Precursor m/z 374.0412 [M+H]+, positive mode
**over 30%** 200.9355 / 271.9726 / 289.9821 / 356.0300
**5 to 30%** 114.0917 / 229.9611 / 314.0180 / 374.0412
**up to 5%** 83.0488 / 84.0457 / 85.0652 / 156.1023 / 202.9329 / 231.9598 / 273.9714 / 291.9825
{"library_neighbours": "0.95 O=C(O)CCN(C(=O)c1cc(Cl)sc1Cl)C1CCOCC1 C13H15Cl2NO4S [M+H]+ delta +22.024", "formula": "C15H17BrFNO4", "fragments": "356.0300 C15H16BrFNO3+; 314.0180 C13H14BrFNO2+; 289.9821 C10H10BrFNO3+; 271.9726 C10H8BrFNO2+; 229.9611 C8H6BrFNO+; 200.9355 C7H3BrFO+; 114.0917 C6H12NO+; 85.0652 C5H9O+", "smiles": "O=C(O)CCN(C(=O)c1ccc(Br)c(F)c1)C1CCOCC1", "instrument": "Bruker timsTOF Pro 2", "collision_energy": "20 eV", "ccs": "175.2"}
